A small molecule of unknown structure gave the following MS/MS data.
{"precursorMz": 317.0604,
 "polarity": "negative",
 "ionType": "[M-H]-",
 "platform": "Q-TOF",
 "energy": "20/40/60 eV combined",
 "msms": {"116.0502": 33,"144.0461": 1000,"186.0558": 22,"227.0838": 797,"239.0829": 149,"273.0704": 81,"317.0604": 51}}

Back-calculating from [M-H]-, 317.0604 + 1.0073 yields a neutral mass of 318.0677 Da.
80 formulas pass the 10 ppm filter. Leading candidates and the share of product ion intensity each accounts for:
C7H16ClFN6O3S -0.1 ppm, 100%
C15H14N2O4S +0.8 ppm, 98%
C14H12FN4O2P -1.6 ppm, 100%
C10H15ClN6O2S +3.5 ppm, 98%
Tie-break: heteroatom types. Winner C15H14N2O4S (+0.8 ppm, RDBE 10); runner-up C14H12FN4O2P needs more element kinds.
Fragment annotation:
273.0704 C14H13N2O2S-, loss of carbon dioxide (CO2)
239.0829 C14H11N2O2-, loss of CH2O2S
227.0838 C13H11N2O2-, loss of C2H2O2S
144.0461 C9H6NO-, loss of C6H7NO3S
116.0502 C8H6N-, loss of C7H7NO4S
Here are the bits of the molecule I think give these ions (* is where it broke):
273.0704 *C1(NC(=O)c2cc3ccccc3c(=O)[nH]2)CCSC1
144.0461 *c1cc2ccccc2c(=O)[nH]1
Correct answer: O=C(NC1(C(=O)O)CCSC1)c1cc2ccccc2c(=O)[nH]1 with formula C15H14N2O4S
